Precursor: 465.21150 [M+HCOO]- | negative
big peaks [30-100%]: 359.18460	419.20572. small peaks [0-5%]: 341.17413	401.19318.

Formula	C23H32O7
Smiles	C(=O)(OC)C1(C)CCC(O)C2(C)c3cc(O)c(C(C)C)cc3C(O)C(OC(C)=O)C12
Instrument	Orbitrap ID-X
Collision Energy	20% (normalized)
